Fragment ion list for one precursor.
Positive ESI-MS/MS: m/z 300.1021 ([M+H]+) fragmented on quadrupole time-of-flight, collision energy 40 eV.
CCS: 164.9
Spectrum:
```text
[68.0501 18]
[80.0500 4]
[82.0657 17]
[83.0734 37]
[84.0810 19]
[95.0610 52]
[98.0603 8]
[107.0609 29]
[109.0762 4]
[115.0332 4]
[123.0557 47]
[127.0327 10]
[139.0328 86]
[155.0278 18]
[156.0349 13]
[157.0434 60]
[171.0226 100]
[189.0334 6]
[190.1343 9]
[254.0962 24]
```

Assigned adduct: [M+H]+. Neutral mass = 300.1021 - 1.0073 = 299.0948 Da.
Mass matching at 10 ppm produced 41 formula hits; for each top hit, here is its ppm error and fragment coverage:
C12H17N3O4S +2.8 ppm, 98%
C10H14FN7OS -5.5 ppm, 78%
C7H15F2N7O2S -9.3 ppm, 99%
Rather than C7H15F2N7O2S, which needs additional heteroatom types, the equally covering C12H17N3O4S is selected (+2.8 ppm, RDBE 6).
Diagnostic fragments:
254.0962 C11H16N3O2S+, loss of formic acid (or H2O + CO) (CH2O2)
171.0226 C6H7N2O2S+, loss of C6H11NO2
155.0278 C6H7N2OS+, loss of C6H11NO3
107.0609 C6H7N2+, loss of C6H11NO4S
95.0610 C5H7N2+, loss of C7H11NO4S
84.0810 C5H10N+, loss of C7H8N2O4S; tetrahydropyridinium (piperidine type)
83.0734 C5H9N+, loss of C7H9N2O4S
Fragments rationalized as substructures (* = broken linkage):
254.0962 *C1CCCCN1S(=O)(=O)c1cnc2n1CCC2
171.0226 *S(=O)(=O)c1cnc2n1CCC2
107.0609 *c1cnc2n1CCC2
84.0810 *C1CCCCN1*
Confirmed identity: 1-{5H,6H,7H-pyrrolo[1,2-a]imidazole-3-sulfonyl}piperidine-2-carboxylic acid, C12H17N3O4S, O=C(O)C1CCCCN1S(=O)(=O)c1cnc2n1CCC2
